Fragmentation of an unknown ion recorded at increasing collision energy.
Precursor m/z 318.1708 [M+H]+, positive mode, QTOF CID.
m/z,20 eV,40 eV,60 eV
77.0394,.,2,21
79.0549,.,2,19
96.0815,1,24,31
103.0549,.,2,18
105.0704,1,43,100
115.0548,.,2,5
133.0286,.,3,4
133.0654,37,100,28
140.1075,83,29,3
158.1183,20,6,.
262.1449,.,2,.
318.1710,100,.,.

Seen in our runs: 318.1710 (C18H24NO4+) tops the low-energy scan, 105.0704 (C8H9+) tops the high-energy scan.
- Formula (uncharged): C18H23NO4
- What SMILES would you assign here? O=C(O)CCC1CCCN(C(=O)C2CCOc3ccccc32)C1
